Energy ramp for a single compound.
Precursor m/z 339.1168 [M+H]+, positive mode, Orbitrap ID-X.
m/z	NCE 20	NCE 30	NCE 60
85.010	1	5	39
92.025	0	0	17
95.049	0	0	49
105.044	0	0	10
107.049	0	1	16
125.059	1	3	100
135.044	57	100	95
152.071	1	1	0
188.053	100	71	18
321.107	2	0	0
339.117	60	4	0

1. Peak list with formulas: 188.053 C11H10NS+; 135.044 C8H7O2+; 107.049 C7H7O+; 95.049 C6H7O+; 92.025 C6H4O+
2. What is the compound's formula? C19H18N2O2S
3. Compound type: Benzenoids / Benzene and substituted derivatives
4. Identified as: 3-methoxy-N-[2-(2-phenyl-1,3-thiazol-4-yl)ethyl]benzamide
5. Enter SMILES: COc1cccc(C(=O)NCCc2csc(-c3ccccc3)n2)c1
